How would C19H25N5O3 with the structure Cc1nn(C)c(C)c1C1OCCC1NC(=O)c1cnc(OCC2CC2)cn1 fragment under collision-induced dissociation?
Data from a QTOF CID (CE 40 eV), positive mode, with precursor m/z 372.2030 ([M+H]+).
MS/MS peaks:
strong (>30%): 95.0247 123.0197 123.0923 177.0670 208.0727
medium (5-30%): 86.0610 111.0923 149.1083 151.0874 161.1084 178.1349 179.1186 190.0623 300.1467
weak (<5%): 162.0670 244.1088
CCS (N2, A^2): 199.0
